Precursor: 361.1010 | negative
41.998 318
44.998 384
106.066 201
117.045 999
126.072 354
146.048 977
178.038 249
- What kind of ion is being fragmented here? [M+HCOO]-
- Suggest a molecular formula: C14H15F3N2O3
- Best-matching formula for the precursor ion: C15H16F3N2O5-
- Informative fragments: 41.998 = cyanate
- Which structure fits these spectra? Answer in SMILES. CC1(C)C(C(F)(F)F)CCN1C(=O)c1ccnc(C(=O)O)c1
- MS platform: Orbitrap ID-X
- CE: NCE 60
